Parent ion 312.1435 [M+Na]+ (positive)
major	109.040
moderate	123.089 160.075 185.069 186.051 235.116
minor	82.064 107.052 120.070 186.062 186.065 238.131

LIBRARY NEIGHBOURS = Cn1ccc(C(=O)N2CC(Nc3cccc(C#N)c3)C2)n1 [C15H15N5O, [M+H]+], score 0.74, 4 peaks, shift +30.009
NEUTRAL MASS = 289.1539
CANDIDATE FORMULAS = C14H19N5O2 (+1.4 ppm), C9H22F3N5S (-1.8 ppm), C11H20FN5O3 (-2.6 ppm), C13H24ClN3O2 (-4.9 ppm), C12H18F3N5 (+9.9 ppm); 12 CHNOPSFCl formulas within 10 ppm
FORMULA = C14H19N5O2
PRECURSOR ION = C14H19N5NaO2+
GROUPS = amide, lactam, piperazine, pyrimidine
SMILES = O=C(CN1CCCC1=O)N1CCN(c2ncccn2)CC1
INSTRUMENT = Bruker timsTOF Pro 2
COLLISION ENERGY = 40 eV
CCS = 171.7
